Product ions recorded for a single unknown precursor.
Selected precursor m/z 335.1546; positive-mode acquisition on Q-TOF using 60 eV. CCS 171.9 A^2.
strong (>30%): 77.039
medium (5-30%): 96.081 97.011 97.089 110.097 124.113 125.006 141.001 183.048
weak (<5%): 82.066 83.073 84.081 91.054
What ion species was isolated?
[M+H]+
Formula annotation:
C16H22N4O2S
What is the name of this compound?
1-({1-[3-(benzenesulfonyl)propyl]pyrrolidin-2-yl}methyl)-1H-1,2,4-triazole
What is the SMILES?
O=S(=O)(CCCN1CCCC1Cn1cncn1)c1ccccc1
